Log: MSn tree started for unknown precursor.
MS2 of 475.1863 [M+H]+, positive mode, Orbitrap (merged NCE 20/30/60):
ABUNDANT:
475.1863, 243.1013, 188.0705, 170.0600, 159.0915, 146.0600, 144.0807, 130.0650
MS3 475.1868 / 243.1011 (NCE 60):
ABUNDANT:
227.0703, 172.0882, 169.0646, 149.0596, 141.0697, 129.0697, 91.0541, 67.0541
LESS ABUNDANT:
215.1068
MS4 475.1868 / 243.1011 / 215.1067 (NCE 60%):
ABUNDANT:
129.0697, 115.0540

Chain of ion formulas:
C27H27N2O6+, minus C12H12N2O3 gives C15H15O3+, minus CO gives C14H15O2+
{"formula": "C27H26N2O6", "class": "Organic acids and derivatives > Carboxylic acids and derivatives", "name": "EiM07-17269", "smiles": "Cc1cc(OCC(=O)NC(Cc2c[nH]c3ccccc23)C(=O)O)c2c3c(c(=O)oc2c1)CCCC3"}
